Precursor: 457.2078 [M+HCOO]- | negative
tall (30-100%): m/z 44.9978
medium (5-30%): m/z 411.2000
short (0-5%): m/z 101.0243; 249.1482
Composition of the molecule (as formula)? C21H32O8
Q: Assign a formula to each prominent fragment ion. 44.9978 CHO2-
Is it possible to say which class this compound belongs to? Prenol lipids / Terpene lactones
Pathway, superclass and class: Terpenoids > Sesquiterpenoids
Functional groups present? lactone, alcohol, glycoside
Molecular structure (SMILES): CC1=CCC(OC2OC(CO)C(O)C(O)C2O)C(C)=CC2OC(=O)C(C)C2CC1
Can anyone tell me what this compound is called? sonchuside A
Most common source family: Asteraceae
Instrument: Orbitrap ID-X
CE: NCE 30
